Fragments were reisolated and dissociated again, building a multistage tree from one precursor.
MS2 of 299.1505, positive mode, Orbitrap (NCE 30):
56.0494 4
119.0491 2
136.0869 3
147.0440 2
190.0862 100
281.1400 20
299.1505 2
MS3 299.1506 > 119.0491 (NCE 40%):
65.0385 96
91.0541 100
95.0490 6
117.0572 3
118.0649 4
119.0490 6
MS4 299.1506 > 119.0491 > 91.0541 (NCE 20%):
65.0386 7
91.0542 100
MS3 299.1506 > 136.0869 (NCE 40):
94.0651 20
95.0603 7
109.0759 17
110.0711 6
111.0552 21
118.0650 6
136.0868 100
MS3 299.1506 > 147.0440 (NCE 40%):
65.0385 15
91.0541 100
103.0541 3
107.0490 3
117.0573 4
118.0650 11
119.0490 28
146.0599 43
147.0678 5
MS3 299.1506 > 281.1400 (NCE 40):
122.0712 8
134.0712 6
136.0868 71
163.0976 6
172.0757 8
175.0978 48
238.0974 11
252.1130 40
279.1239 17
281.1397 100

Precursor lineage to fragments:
C16H19N4O2+ -(C8H12N4O)-> C8H7O+ -(CO)-> C7H7+
C16H19N4O2+ -(C9H9NO2)-> C7H10N3+
C16H19N4O2+ -(C7H12N4)-> C9H7O2+
C16H19N4O2+ -(H2O)-> C16H17N4O+
Adduct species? [M+H]+. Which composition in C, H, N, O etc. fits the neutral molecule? C16H18N4O2. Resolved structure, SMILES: Cc1cnc(NCCN2Cc3ccccc3OCC2=O)nc1. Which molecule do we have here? 4-{2-[(5-methylpyrimidin-2-yl)amino]ethyl}-2,3,4,5-tetrahydro-1,4-benzoxazepin-3-one.
